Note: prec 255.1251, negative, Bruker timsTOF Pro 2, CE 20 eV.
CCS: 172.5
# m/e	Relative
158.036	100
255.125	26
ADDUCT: [M-H]-
FORMULA: C14H16N4O
SMILES: CCC(C#N)(CC)C(=O)Nc1cc2cc[nH]c2cn1
